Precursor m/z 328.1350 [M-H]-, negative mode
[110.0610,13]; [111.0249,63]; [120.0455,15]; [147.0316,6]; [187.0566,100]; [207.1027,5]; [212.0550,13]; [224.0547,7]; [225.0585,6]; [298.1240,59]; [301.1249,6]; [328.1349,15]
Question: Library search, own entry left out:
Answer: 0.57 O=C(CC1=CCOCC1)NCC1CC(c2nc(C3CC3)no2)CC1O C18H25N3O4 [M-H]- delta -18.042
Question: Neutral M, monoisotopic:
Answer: 329.1427
Question: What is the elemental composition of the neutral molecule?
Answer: C19H20FNO3
Question: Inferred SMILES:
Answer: O=C(NCc1ccc(Oc2ccc(F)cc2)cc1)C1CCOCC1
Question: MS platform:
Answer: Bruker timsTOF Pro 2
Question: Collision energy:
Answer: 40 eV
Question: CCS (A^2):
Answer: 188.4
